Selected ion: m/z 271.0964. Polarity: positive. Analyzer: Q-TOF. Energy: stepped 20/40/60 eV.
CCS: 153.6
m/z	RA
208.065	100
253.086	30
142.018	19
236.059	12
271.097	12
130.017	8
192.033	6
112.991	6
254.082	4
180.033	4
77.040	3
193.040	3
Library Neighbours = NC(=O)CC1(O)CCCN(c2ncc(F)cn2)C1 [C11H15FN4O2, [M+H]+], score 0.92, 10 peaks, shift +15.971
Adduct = [M+H]+
Neutral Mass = 270.0884
Formula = C11H15ClN4O2
Precursor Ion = C11H16ClN4O2+
Groups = amide; alcohol; piperidine; pyrimidine; aryl chloride
Smiles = NC(=O)CC1(O)CCCN(c2ncc(Cl)cn2)C1
